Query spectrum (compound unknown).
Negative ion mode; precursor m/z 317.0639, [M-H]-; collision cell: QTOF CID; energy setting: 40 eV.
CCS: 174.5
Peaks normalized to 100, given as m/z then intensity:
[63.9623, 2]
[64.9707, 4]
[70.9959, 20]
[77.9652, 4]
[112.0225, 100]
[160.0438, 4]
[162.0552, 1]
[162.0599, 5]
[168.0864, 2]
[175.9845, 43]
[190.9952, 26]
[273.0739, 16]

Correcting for [M-H]-, the parent compound comes out at 317.0639 + 1.0073 = 318.0712 Da.
Exam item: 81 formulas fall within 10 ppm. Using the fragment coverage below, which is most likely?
C10H12F2N6O2S +0.4 ppm, 99%
C12H18N2O4S2 +1.2 ppm, 100%
C11H16FN4O2PS -1.2 ppm, 100%
C9H19FN2O5S2 -2.4 ppm, 99%
C7H13F3N6O3S -3.2 ppm, 100%
Coverage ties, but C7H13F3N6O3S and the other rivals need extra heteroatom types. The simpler C12H18N2O4S2 is right (+1.2 ppm; RDBE 5).
Major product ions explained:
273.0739 C11H17N2O2S2-, loss of carbon dioxide (CO2)
190.9952 C5H7N2O2S2-, loss of C7H10O2
175.9845 C5H6NO2S2-, loss of C7H11NO2
162.0599 C6H12NO2S-, loss of C6H5NO2S
160.0438 C6H10NO2S-, loss of C6H7NO2S
112.0225 C5H6NS-, loss of C7H11NO4S
77.9652 NO2S-, loss of C12H17NO2S
64.9707 HO2S-, loss of C12H16N2O2S
Thus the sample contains 1-[(2,4-dimethyl-1,3-thiazol-5-yl)sulfonyl]-2-ethylpyrrolidine-3-carboxylic acid (C12H18N2O4S2), drawn as CCC1C(C(=O)O)CCN1S(=O)(=O)c1sc(C)nc1C.
Stereochemistry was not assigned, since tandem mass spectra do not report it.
